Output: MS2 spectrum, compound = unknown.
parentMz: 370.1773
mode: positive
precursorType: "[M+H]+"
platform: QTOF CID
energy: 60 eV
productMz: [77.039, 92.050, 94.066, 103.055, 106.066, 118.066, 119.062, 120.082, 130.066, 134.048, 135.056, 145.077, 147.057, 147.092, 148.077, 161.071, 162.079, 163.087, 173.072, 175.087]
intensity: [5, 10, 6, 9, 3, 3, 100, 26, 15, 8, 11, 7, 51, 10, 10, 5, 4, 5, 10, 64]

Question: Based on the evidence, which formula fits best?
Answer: C20H23N3O4
Question: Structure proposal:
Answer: CCn1c(=O)n(CC(O)COc2ccc(NC(C)=O)cc2)c2ccccc21
